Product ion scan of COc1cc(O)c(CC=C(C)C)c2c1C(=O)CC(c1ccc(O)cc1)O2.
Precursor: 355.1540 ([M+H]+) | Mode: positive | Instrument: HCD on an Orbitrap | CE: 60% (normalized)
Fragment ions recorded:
-----
95.0489 29 (C6H7O+)
107.0490 58 (C7H7O+)
131.0338 35
151.0390 58 (C8H7O3+)
179.0340 999 (C9H7O4+)
197.0447 157
-----
